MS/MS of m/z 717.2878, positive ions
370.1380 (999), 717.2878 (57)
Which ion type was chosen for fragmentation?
[2M+Na]+
Neutral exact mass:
347.1481
Which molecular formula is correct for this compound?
C17H21N3O5
Precursor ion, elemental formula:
C34H42N6NaO10+
Instrument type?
Bruker timsTOF Pro 2
CE:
20 eV
Collision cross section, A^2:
261.3
